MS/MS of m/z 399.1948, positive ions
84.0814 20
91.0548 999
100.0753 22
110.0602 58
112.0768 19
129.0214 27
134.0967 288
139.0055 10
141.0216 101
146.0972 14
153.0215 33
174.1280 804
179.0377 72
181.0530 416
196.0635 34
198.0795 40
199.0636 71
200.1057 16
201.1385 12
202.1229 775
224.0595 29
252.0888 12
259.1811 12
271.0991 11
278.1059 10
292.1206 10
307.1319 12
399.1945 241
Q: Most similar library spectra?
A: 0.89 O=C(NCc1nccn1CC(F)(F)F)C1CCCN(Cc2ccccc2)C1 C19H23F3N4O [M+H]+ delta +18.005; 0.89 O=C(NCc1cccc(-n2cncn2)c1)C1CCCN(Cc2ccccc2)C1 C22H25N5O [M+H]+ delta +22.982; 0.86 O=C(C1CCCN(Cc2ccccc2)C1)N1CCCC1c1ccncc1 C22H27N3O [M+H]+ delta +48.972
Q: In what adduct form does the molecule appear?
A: [M+H]+
Q: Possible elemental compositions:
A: C19H30N2O5S (0.0 ppm), C22H27ClN4O (+0.5 ppm), C18H28FN4O3P (-2.0 ppm), C15H23F5N6O (+5.5 ppm); 92 CHNOPSFCl formulas within 10 ppm
Q: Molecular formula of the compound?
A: C22H27ClN4O
Q: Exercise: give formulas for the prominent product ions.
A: 202.1229 C13H16NO+; 174.1280 C12H16N+; 91.0548 C7H7+
Q: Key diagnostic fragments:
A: 91.0548 = benzyl/tropylium
Q: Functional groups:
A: amide, tertiary amine, benzene ring, pyridine, piperidine, pyrrolidine, aryl chloride
Q: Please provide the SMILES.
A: O=C(NC1CCN(c2ncccc2Cl)C1)C1CCCN(Cc2ccccc2)C1
Q: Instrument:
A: Bruker timsTOF Pro 2
Q: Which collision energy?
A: 40 eV
Q: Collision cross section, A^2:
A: 199.5
